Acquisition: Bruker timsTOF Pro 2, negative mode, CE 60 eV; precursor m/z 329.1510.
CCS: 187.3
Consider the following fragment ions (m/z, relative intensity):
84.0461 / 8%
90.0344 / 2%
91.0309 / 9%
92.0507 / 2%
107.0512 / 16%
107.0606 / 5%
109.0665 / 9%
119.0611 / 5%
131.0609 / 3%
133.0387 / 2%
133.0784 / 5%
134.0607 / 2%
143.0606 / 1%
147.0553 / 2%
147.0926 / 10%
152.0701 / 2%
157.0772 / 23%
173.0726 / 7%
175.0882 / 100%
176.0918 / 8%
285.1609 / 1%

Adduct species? [M-H]-
What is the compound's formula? C18H22N2O4
Structure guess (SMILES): O=C(CC1(C(=O)O)CCCC1)Nc1cccc(N2CCCC2=O)c1
Can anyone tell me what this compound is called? 1-({[3-(2-oxopyrrolidin-1-yl)phenyl]carbamoyl}methyl)cyclopentane-1-carboxylic acid
